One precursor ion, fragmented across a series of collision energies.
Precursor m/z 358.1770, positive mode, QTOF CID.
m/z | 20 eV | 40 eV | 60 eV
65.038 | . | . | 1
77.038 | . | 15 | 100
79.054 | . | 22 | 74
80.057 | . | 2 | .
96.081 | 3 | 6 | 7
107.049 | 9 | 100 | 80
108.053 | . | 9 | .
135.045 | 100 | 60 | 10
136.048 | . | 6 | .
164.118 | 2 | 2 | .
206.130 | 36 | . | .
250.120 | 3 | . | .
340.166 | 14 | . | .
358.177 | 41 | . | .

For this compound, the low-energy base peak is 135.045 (C8H7O2+) and the high-energy base peak is 77.038 (C6H5+).
Question: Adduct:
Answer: [M+H]+
Question: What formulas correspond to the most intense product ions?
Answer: 340.166 C19H22N3O3+; 206.130 C11H16N3O+; 135.045 C8H7O2+; 107.049 C7H7O+; 79.054 C6H7+; 77.038 C6H5+
Question: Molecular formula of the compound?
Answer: C19H23N3O4
Question: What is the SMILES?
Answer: O=C(c1ccoc1C1CC1)N1CCCC(O)(Cc2nc(C3CC3)no2)C1
